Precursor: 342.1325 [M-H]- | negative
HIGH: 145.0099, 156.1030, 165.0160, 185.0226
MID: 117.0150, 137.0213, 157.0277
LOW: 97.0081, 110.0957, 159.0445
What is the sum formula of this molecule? C17H20F3NO3. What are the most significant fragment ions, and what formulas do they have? 185.0226 C9H4F3O-; 165.0160 C9H3F2O-; 156.1030 C8H14NO2-; 145.0099 C9H2FO-; 137.0213 C8H3F2-. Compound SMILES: O=C(O)CC1CCCN(C(=O)Cc2ccc(C(F)(F)F)cc2)CC1. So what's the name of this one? 2-(1-{2-[4-(trifluoromethyl)phenyl]acetyl}azepan-4-yl)acetic acid. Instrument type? Bruker timsTOF Pro 2. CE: 60 eV. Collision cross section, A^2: 179.8.
